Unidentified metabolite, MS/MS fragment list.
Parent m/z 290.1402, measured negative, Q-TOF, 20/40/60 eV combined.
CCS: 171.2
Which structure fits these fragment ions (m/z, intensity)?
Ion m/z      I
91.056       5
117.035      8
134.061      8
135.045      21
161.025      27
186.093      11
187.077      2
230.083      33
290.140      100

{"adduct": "[M-H]-", "formula": "C16H21NO4", "smiles": "C(=O)(O)c1cccc(CC(=O)NC2CC2(C)OC(C)C)c1"}
